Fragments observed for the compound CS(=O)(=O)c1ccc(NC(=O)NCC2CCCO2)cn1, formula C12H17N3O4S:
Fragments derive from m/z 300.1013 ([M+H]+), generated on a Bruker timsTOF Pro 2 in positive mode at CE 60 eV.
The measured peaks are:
strong (>30%): 82.0533 91.0296 93.0457 108.0328 110.0482 119.0247
medium (5-30%): 76.0193 80.0380 81.0463 120.0330 136.0283 137.0354
weak (<5%): 95.0611 173.0386 199.0182
